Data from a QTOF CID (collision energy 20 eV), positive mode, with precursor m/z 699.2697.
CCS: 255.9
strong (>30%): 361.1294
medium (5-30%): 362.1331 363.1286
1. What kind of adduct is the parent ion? [2M+Na]+
2. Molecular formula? C17H23ClN2O3
3. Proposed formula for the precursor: C34H46Cl2N4NaO6+
